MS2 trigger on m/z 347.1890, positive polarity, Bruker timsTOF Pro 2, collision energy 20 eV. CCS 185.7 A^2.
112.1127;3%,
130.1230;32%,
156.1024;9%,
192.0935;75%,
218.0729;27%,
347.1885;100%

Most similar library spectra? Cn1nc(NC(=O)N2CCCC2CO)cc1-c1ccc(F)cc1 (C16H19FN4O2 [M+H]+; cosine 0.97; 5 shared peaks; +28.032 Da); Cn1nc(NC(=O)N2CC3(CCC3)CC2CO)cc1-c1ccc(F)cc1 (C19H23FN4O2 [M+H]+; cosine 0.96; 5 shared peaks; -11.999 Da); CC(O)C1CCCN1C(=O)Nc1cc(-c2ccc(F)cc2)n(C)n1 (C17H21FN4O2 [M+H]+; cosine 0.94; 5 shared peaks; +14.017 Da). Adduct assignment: [M+H]+. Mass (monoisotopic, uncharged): 346.1805. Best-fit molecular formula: C18H23FN4O2. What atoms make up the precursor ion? C18H24FN4O2+. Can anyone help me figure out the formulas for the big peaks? 218.0729 C11H9FN3O+, 192.0935 C10H11FN3+, 156.1024 C8H14NO2+, 130.1230 C7H16NO+, 112.1127 C7H14N+. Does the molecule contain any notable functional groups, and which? alcohol, urea, benzene ring, pyrrolidine, pyrazole, aryl fluoride. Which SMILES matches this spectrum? Cn1nc(NC(=O)N2CC(C)(C)CC2CO)cc1-c1ccc(F)cc1.
